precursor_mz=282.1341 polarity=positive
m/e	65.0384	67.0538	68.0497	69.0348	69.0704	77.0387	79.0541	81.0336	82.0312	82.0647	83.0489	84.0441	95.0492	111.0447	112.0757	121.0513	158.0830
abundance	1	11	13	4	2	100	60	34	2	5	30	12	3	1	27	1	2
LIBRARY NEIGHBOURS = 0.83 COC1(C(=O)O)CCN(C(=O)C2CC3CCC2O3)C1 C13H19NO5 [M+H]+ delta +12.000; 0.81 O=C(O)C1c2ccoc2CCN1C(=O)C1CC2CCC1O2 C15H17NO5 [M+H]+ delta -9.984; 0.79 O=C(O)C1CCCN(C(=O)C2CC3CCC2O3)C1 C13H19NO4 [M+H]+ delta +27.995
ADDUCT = [M+H]+
NEUTRAL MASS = 281.1263
CANDIDATE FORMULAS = C14H19NO5 (+1.8 ppm), C9H20ClN5O3 (+4.8 ppm), C14H20ClN3O (-9.5 ppm); 15 CHNOPSFCl formulas within 10 ppm
FORMULA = C14H19NO5
SMILES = O=C(C1CC2CCC1O2)N1CC2CCOC2(C(=O)O)C1
INSTRUMENT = Bruker timsTOF Pro 2
COLLISION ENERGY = 60 eV
CCS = 161.9
